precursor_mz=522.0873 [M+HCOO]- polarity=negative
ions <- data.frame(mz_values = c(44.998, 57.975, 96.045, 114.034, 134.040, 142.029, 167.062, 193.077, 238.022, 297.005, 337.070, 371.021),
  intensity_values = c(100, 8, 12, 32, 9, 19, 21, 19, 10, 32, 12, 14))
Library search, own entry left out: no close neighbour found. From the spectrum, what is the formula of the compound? C21H15F4N5O2S. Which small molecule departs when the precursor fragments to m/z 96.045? C17H10F4N4O3S. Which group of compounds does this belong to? Organoheterocyclic compounds > Azolidines > Imidazolidines. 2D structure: CNC(=O)c1ccc(N2C(=S)N(c3cnc(C#N)c(C(F)(F)F)c3)C(=O)C23CCC3)cc1F. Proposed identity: apalutamide. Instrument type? Orbitrap ID-X. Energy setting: 60% (normalized).
